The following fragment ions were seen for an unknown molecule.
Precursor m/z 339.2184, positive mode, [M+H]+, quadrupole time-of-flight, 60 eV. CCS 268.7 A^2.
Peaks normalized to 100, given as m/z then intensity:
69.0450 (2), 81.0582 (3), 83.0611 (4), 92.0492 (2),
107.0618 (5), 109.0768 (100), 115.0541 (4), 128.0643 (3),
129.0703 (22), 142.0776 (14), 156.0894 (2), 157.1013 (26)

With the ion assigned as [M+H]+, the free molecule has mass 339.2184 - 1.0073 = 338.2111.
Accurate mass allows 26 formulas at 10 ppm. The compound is C20H26N4O (+1.4 ppm, 10 rings plus double bonds).
Explaining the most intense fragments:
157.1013 C12H13+, loss of C8H14N4O
142.0776 C11H10+, loss of C9H17N4O
129.0703 C10H9+, loss of C10H18N4O
115.0541 C9H7+, loss of C11H20N4O
109.0768 C6H9N2+, loss of C14H18N2O
107.0618 C6H7N2+, loss of C14H20N2O
83.0611 C4H7N2+, loss of C16H20N2O
Substructures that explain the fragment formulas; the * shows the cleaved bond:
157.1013 *C1CC2CCCc3cccc1c32
142.0776 *CC1CCCc2cccc(*)c21
129.0703 *c1cccc2c1C(*)CCC2
109.0768 *C(C)c1cnn(C)c1
Structure: CC(c1cnn(C)c1)N(C)C(=O)NC1CC2CCCc3cccc1c32 (C20H26N4O).
The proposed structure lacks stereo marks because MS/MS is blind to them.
